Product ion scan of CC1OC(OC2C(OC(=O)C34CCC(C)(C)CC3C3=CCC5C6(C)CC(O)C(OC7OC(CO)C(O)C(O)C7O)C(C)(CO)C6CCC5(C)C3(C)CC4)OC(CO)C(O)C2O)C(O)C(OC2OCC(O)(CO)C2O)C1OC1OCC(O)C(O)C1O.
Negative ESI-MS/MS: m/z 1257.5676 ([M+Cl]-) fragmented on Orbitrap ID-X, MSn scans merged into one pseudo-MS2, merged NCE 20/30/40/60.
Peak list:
 ProductMz        int
---------------------
    71.013        100
   337.114         94
    85.029         83
   131.035         77
   101.024         76
   115.040         66
    89.024         65
   469.157         62
    73.029         58
   649.396         48
   143.035         47
    87.008         45
   161.045         42
   205.072         29
